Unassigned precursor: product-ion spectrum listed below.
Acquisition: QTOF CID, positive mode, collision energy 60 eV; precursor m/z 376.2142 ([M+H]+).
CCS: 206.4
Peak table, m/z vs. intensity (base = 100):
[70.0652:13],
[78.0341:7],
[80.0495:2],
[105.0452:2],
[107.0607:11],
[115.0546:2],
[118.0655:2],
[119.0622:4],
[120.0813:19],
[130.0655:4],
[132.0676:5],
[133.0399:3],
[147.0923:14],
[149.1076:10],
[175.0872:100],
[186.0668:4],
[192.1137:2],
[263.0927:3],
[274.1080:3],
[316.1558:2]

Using [M+H]+, the arithmetic 376.2142 - 1.0073 gives 375.2069 Da for M.
Accurate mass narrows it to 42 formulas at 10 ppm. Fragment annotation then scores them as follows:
C19H26FN5O2 -0.3 ppm, 94%
C20H30N3O2P -1.7 ppm, 94%
C22H25N5O +2.7 ppm, 95%
Candidate C22H25N5O preferred (+2.7 ppm, RDBE 13); candidates such as C19H26FN5O2 achieve the same coverage only with more heteroatom kinds.
Assigned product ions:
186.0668 C10H8N3O+, loss of C12H18N2
175.0872 C10H11N2O+, loss of C12H15N3
149.1076 C9H13N2+, loss of C13H13N3O
147.0923 C9H11N2+, loss of C13H15N3O
132.0676 C8H8N2+, loss of C14H18N3O
119.0622 C7H7N2+, loss of C15H19N3O
107.0607 C6H7N2+, loss of C16H19N3O
78.0341 C5H4N+, loss of C17H22N4O
70.0652 C4H8N+, loss of C18H18N4O; pyrrolinium (proline/pyrrolidine immonium)
Result: N-[3-phenyl-1-(propan-2-yl)-1H-pyrazol-5-yl]-6-(pyrrolidin-1-yl)pyridine-3-carboxamide | C22H25N5O | CC(C)n1nc(-c2ccccc2)cc1NC(=O)c1ccc(N2CCCC2)nc1
